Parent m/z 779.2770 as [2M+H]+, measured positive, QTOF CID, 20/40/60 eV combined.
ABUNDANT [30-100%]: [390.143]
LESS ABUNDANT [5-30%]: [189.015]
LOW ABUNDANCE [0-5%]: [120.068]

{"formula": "C20H18F3N3O2", "fragments": "390.143 C20H19F3N3O2+", "rdbe": "12"}
